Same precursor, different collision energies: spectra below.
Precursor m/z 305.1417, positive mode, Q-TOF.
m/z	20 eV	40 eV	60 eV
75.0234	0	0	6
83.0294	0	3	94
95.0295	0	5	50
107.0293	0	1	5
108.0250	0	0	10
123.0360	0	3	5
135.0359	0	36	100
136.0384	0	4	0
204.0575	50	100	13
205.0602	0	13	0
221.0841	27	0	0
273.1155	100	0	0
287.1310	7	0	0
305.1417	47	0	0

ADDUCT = [M+H-CH3OH]+
FRAGMENTS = 273.1155 C14H14FN4O+, 221.0841 C10H10FN4O+, 204.0575 C10H7FN3O+, 95.0295 C6H4F+
FORMULA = C16H21FN4O3
SMILES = CCC(NC(=O)c1nc(C)n(-c2ccc(F)cc2)n1)C(OC)OC
